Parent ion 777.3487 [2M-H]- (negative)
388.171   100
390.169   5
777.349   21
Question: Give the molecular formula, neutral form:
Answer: C20H27N3O3S
Question: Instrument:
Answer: Bruker timsTOF Pro 2
Question: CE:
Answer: 20 eV
Question: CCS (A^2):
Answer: 269.9
